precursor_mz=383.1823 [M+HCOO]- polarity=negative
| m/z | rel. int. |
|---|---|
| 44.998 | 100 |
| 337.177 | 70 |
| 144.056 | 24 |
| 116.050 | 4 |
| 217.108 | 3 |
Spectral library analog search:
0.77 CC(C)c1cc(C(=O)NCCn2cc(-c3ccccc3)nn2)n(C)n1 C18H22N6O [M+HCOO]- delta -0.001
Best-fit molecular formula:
C18H22N6O
Fragment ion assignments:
337.177 C18H21N6O-, 144.056 C8H6N3-
Please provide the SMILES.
Cc1c(C(=O)NCCn2cc(-c3ccccc3)nn2)cnn1C(C)C
Instrument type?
Orbitrap ID-X
Energy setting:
NCE 15
